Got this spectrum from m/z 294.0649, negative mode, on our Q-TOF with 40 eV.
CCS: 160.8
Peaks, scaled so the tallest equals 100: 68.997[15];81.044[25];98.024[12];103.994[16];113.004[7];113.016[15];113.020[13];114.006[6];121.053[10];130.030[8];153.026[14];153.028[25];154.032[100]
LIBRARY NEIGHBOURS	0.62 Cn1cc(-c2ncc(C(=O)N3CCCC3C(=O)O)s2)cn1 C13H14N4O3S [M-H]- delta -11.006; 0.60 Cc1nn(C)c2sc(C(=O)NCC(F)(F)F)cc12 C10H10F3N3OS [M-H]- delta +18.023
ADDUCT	[M-H]-
FORMULA	C9H12F3N5OS
GROUPS	amide; thioether; trifluoromethyl
SMILES	C=CCn1c(N)nnc1SCC(=O)NCC(F)(F)F
